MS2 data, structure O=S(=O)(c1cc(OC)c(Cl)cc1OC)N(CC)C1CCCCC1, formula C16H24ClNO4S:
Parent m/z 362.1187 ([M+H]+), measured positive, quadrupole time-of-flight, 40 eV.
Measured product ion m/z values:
>30% | 77.038, 108.057, 141.010, 143.026, 159.021, 171.022, 187.016
5-30% | 111.000, 113.015, 124.052, 125.987, 128.001, 169.018
Collision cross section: 200.2
